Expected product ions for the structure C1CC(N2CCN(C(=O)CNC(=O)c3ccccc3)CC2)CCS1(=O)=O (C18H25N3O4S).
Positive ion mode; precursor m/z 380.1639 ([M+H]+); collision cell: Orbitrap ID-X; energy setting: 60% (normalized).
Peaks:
strong (>30%): 105.033 219.116
medium (5-30%): 67.054 69.069 87.091 95.049 133.031
weak (<5%): 44.049 77.038 134.060 176.074
